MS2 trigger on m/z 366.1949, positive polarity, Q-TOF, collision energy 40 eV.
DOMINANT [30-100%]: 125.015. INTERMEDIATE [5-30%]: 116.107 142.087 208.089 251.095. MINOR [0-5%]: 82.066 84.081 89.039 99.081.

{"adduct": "[M+H]+", "formula": "C19H28ClN3O2", "groups": "methoxy, tertiary amine, urea, benzene ring, piperidine, pyrrolidine, aryl chloride", "smiles": "COCC1CCN(C(=O)NC2CCN(Cc3ccc(Cl)cc3)CC2)C1", "name": "N-{1-[(4-chlorophenyl)methyl]piperidin-4-yl}-3-(methoxymethyl)pyrrolidine-1-carboxamide"}
